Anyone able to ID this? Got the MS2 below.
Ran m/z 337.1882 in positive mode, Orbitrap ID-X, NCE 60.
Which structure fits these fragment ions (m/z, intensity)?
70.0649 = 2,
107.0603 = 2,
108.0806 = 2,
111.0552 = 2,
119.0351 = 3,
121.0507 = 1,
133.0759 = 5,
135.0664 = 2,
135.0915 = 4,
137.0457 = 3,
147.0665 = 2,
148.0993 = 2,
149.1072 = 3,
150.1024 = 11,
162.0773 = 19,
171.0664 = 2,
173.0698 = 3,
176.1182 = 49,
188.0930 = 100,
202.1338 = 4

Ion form [M+H]+; neutral M computed as 337.1882 - 1.0073 = 336.1809.
Q: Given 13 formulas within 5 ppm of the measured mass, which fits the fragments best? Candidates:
C17H20N8 -0.5 ppm, 98%
C16H24N4O4 +3.5 ppm, 44%
C14H21FN8O -3.9 ppm, 100%
C16H24F4N2O -4.6 ppm, 55%
Equal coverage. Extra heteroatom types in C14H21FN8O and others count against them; C17H20N8 stands (-0.5 ppm, RDBE 12).
Sub-formulas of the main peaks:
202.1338 C12H16N3+, loss of C5H5N5
188.0930 C9H10N5+, loss of C8H11N3
176.1182 C10H14N3+, loss of C7H7N5
162.0773 C7H8N5+, loss of C10H13N3
150.1024 C8H12N3+, loss of C9H9N5
135.0915 C8H11N2+, loss of C9H10N6
133.0759 C8H9N2+, loss of C9H12N6
Compound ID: 6-(4-{2-methyl-5H,6H,7H-cyclopenta[d]pyrimidin-4-yl}piperazin-1-yl)-9H-purine; molecular formula C17H20N8; SMILES Cc1nc2c(c(N3CCN(c4ncnc5nc[nH]c45)CC3)n1)CCC2
